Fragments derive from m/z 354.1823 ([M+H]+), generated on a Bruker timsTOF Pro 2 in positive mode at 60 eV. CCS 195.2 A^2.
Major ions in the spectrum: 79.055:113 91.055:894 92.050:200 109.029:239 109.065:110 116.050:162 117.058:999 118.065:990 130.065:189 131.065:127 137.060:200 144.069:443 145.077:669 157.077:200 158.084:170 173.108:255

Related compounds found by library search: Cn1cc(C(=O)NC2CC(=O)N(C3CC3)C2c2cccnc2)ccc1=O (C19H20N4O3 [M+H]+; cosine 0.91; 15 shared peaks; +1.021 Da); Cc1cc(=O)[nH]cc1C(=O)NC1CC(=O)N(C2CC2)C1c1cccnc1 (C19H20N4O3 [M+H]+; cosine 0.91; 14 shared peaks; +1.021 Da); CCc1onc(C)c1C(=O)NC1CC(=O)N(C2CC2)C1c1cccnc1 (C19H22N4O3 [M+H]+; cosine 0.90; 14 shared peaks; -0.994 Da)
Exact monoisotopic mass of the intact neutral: 353.1739
Formulas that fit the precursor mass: C18H28NO4P (-1.6 ppm), C20H23N3O3 (+3.1 ppm), C12H24F5N3O3 (+3.5 ppm), C15H21F2N7O (-7.2 ppm), C10H27N9OS2 (-8.4 ppm); 46 CHNOPSFCl formulas within 10 ppm
Empirical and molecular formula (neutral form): C20H23N3O3
Major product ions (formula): 173.108 C11H13N2+, 157.077 C10H9N2+, 145.077 C9H9N2+, 144.069 C9H8N2+, 118.065 C8H8N+, 117.058 C8H7N+, 92.050 C6H6N+, 91.055 C7H7+
Loss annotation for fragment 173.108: C9H11NO3
Best-matching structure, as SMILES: CC(C)c1ccoc1C(=O)NC1CC(=O)N(C2CC2)C1c1cccnc1
